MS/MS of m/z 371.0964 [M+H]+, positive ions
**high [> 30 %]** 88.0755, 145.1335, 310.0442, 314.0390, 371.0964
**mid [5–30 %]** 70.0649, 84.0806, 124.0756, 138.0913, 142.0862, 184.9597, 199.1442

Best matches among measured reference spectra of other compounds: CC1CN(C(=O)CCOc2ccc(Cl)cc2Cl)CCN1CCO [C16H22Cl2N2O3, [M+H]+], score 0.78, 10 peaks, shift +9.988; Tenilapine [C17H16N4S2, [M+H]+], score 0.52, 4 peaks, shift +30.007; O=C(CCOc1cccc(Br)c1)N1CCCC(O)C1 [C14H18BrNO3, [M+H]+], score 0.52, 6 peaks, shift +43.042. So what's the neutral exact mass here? 370.0892. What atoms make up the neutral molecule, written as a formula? C16H23BrN2O3. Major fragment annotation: 314.0390 C13H17BrNO3+; 310.0442 C14H17BrNO2+; 199.1442 C10H19N2O2+; 145.1335 C7H17N2O+; 88.0755 C4H10NO+. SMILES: CC1CN(C(=O)CCOc2ccccc2Br)CCN1CCO. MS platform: Orbitrap ID-X. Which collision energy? merged NCE 20/30/60.
